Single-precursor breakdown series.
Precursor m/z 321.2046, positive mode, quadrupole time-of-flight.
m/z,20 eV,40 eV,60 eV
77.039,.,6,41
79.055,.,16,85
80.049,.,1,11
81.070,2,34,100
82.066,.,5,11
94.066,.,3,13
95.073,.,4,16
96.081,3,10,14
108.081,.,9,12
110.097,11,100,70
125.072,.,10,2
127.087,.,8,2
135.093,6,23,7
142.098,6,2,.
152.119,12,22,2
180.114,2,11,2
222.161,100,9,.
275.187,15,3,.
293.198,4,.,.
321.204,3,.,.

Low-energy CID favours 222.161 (C12H20N3O+), whereas high-energy CID favours 81.070 (C6H9+).
Q: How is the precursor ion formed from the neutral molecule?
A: [M+H]+
Q: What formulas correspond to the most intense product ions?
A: 222.161 C12H20N3O+, 180.114 C9H14N3O+, 152.119 C8H14N3+, 135.093 C8H11N2+, 125.072 C6H9N2O+, 110.097 C7H12N+, 108.081 C7H10N+, 96.081 C6H10N+
Q: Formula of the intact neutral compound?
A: C15H24N6O2
Q: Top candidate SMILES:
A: CC(C)c1nc(CNC2CCCCC2n2cc(CO)nn2)no1
